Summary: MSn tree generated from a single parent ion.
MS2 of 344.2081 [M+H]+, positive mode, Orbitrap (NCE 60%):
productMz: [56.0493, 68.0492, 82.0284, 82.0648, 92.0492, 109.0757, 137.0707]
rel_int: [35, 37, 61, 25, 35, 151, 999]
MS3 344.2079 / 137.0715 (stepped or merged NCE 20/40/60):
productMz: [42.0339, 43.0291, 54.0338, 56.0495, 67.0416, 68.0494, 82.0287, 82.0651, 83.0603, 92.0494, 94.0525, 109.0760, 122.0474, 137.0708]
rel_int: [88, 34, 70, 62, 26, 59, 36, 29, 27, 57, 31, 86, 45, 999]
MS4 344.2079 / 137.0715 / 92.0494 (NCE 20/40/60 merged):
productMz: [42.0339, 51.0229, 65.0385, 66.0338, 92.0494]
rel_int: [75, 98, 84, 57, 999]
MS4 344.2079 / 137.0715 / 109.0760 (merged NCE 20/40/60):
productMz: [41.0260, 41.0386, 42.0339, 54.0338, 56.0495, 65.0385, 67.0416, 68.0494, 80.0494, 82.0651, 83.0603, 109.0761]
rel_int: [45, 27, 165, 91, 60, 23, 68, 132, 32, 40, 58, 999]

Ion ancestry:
C18H26N5O2+, minus C11H17N3O gives C7H9N2O+, minus CH3NO gives C6H6N+
C18H26N5O2+, minus C11H17N3O gives C7H9N2O+, minus CO gives C6H9N2+
Composition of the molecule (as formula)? C18H25N5O2
Putative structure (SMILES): CCc1nn(C)cc1C(=O)N1CCC2CCC21c1nnc(C(C)C)o1
